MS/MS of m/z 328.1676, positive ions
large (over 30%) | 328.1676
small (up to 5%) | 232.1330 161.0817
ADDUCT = [M+H]+
NEUTRAL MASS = 327.1608
FORMULA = C16H18FN7
SMILES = CCc1ncnc(N2CCCN(c3nccc(C#N)n3)CC2)c1F
INSTRUMENT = Orbitrap ID-X
COLLISION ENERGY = 20% (normalized)
